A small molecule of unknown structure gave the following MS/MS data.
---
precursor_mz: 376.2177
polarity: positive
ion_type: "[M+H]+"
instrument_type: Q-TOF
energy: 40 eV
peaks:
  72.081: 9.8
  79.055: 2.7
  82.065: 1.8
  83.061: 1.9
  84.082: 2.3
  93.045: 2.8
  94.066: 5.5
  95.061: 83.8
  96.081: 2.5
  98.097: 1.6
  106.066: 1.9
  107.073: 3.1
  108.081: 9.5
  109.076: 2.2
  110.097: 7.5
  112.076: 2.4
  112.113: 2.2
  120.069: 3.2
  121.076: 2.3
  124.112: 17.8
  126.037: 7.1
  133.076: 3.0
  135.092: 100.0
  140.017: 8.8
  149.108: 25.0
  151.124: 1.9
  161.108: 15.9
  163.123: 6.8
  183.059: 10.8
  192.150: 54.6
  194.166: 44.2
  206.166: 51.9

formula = C19H29N5OS
smiles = C1CCN(CC)C(c2cnn(C)c2)C1CN(C)C(=O)Nc1cscc1C
